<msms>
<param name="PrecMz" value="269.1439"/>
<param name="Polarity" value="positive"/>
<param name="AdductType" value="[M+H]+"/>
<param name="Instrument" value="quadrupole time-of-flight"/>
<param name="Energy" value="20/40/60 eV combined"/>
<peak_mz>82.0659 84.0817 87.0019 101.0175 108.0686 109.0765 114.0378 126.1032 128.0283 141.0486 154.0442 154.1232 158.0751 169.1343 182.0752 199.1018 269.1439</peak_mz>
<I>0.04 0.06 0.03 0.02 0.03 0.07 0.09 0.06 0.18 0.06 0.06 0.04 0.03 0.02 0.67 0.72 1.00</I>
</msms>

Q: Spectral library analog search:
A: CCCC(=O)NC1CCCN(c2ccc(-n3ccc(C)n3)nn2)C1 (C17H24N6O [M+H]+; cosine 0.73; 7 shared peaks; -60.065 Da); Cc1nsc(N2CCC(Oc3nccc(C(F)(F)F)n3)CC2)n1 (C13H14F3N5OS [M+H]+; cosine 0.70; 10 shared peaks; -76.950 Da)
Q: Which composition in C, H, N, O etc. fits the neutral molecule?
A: C12H20N4OS
Q: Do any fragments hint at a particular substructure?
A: 84.0817 = tetrahydropyridinium (piperidine type)
Q: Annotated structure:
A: CCCC(=O)NC1CCCN(c2nc(C)ns2)C1
